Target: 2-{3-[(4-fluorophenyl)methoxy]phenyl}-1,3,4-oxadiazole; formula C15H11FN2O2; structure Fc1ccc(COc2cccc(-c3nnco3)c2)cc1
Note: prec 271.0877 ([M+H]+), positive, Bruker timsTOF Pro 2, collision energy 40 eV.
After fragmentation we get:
109.0455 999 [C7H6F+]
134.0483 595
162.0430 142 [C8H6N2O2+]
92.0260 138 [C6H4O+]
83.0299 59
153.0709 58
173.0772 45 [C12H10F+]
183.0609 35 [C13H8F+]
229.0666 33
105.0347 30
Ion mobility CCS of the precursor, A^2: 161.9
